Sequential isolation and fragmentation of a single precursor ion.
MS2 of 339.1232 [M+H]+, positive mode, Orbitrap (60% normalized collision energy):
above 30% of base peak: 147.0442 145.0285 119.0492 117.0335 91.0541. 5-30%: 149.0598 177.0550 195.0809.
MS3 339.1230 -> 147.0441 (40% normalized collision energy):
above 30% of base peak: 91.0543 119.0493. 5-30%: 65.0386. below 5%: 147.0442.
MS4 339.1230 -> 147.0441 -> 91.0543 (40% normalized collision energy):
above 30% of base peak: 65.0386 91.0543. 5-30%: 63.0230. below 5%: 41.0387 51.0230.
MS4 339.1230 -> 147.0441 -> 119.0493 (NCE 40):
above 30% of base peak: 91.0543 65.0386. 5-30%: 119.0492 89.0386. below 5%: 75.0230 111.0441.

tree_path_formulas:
C20H19O5+ -(C11H12O3)-> C9H7O2+ -(C2O2)-> C7H7+
C20H19O5+ -(C11H12O3)-> C9H7O2+ -(CO)-> C8H7O+
Question: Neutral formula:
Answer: C20H18O5
Question: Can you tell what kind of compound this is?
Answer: Diarylheptanoids / Linear diarylheptanoids
Question: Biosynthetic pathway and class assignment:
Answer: Shikimates and Phenylpropanoids; Diarylheptanoids
Question: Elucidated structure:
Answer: COc1cc(C=CC(=O)CC(=O)C=Cc2ccc(O)cc2)ccc1O
Question: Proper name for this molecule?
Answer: Demethoxycurcumin
